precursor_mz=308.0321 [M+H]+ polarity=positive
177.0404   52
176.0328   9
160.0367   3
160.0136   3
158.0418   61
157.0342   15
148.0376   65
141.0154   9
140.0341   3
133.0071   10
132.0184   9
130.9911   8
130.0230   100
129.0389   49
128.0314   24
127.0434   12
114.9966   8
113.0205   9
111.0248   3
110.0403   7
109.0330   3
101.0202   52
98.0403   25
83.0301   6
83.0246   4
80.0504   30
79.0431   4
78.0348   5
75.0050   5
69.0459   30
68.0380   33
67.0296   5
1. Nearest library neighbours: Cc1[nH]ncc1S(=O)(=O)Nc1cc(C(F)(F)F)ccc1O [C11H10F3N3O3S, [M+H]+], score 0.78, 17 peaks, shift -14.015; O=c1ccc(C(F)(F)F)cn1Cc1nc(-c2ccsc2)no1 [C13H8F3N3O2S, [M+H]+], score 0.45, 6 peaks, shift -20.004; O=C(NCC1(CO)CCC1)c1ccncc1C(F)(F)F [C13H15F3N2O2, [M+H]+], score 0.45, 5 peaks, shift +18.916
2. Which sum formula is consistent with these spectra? C10H8F3N3O3S
3. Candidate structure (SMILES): c1[nH]ncc1S(=O)(=O)Nc1cc(C(F)(F)F)ccc1O
4. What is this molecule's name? N-[2-hydroxy-5-(trifluoromethyl)phenyl]-1H-pyrazole-4-sulfonamide
5. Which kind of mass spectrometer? Bruker timsTOF Pro 2
6. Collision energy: 60 eV
7. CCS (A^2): 170.1
